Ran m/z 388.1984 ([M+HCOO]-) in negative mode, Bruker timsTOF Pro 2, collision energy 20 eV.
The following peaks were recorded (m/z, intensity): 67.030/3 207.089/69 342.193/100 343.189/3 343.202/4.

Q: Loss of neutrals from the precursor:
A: CH2O2 (formic acid from the adduct) to 342.193
Q: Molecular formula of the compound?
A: C18H25N5O2
Q: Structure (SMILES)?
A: CCN(Cc1ccccc1)C(=O)CNC(=O)NC(C)Cn1ccnc1
